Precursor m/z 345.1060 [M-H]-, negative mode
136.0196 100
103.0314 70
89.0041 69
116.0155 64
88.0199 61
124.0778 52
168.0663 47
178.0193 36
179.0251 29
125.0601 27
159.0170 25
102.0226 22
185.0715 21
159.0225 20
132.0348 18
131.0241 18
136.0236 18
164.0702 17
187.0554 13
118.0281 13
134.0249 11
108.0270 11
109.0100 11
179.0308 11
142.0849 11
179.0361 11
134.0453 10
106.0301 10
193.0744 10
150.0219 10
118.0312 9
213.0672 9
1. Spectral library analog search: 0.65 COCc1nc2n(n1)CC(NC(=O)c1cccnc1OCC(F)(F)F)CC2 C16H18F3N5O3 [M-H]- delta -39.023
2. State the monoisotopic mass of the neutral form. 346.1140
3. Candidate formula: C15H17F3N2O4
4. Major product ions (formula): 168.0663 C8H10NO3-; 125.0601 C7H9O2-; 102.0226 C6H2N2-
5. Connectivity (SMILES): c1ccc(OCC(F)(F)F)c(C(=O)NC2CCC(C(=O)O)CC2)n1
6. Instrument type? Bruker timsTOF Pro 2
7. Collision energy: 60 eV
8. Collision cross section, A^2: 171.9
